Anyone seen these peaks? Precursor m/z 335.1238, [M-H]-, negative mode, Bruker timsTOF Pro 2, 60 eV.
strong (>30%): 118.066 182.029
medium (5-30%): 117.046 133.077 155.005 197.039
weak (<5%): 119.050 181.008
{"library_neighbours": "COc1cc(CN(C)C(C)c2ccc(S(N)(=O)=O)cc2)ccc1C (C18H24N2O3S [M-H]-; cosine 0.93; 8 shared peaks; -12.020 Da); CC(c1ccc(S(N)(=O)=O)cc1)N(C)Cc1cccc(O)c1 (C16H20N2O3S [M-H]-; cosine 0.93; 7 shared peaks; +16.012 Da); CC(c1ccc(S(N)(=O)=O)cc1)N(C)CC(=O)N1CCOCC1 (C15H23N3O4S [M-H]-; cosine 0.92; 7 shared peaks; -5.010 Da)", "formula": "C17H21FN2O2S", "precursor_ion": "C17H20FN2O2S-", "groups": "tertiary amine, sulfonamide, benzene ring, aryl fluoride", "smiles": "Cc1ccc(F)cc1CN(C)C(C)c1ccc(S(N)(=O)=O)cc1"}
